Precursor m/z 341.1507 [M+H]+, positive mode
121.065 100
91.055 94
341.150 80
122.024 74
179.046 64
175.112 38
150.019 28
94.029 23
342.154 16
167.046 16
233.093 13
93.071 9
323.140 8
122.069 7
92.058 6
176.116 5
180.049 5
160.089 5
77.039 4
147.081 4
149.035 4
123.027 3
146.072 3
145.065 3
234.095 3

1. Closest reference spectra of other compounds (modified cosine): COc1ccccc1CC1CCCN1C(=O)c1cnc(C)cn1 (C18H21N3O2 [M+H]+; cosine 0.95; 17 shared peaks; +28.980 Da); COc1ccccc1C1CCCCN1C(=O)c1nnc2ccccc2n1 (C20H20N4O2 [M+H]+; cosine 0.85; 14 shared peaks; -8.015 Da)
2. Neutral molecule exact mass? 340.1423
3. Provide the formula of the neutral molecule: C19H20N2O4
4. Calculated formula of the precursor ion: C19H21N2O4+
5. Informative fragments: 91.055 = benzyl/tropylium
6. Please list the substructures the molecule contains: carboxylic acid, amide, methoxy, benzene ring, pyridine, pyrrolidine
7. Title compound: 6-{2-[(2-methoxyphenyl)methyl]pyrrolidine-1-carbonyl}pyridine-2-carboxylic acid
8. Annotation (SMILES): COc1ccccc1CC1CCCN1C(=O)c1cccc(C(=O)O)n1
9. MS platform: Bruker timsTOF Pro 2
10. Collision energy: 20/40/60 eV combined
11. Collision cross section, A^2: 174.5
